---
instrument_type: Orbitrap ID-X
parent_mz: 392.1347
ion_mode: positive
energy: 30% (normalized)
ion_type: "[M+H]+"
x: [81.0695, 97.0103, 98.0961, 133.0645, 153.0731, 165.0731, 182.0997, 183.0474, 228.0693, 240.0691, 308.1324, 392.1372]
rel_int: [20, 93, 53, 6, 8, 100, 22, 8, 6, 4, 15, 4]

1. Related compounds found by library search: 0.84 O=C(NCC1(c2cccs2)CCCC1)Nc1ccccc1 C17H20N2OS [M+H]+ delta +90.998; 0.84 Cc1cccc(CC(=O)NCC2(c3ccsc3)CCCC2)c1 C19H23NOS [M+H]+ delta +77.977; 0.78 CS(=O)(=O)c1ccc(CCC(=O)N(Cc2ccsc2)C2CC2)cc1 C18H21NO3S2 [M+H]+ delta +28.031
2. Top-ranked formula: C20H25NO3S2
3. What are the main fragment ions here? 182.0997 C10H16NS+, 165.0731 C10H13S+, 98.0961 C6H12N+, 97.0103 C5H5S+, 81.0695 C6H9+
4. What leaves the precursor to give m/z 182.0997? C10H10O3S
5. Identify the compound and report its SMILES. CS(=O)(=O)c1ccc(CCC(=O)NCC2(c3cccs3)CCCC2)cc1
